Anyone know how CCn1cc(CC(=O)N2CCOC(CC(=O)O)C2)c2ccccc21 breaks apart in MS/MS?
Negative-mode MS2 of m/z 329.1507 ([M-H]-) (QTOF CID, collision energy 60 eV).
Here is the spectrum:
mz = np.array([127.0435, 142.0648, 144.0666, 155.0374, 183.0936])
int = np.array([18, 4, 5, 100, 3])
label = ["C9H5N-", "C10H8N-", "C6H10NO3-", "C10H5NO-", "C12H11N2-"]
CCS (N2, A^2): 186.5
